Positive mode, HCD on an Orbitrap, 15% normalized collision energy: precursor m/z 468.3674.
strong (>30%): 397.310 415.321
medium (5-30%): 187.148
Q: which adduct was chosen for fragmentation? [M+NH4]+. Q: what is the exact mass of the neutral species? 450.3345. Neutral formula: C27H46O5. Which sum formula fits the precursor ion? C27H50NO5+. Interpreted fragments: 415.321 C27H43O3+, 397.310 C27H41O2+, 187.148 C14H19+. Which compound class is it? Steroids and steroid derivatives / Bile acids, alcohols and derivatives. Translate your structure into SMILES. CCC1C(O)C2C(CC(O)C3(C)C(C(C)CC(C)C(=O)O)CCC23)C2(C)CCC(O)CC12.
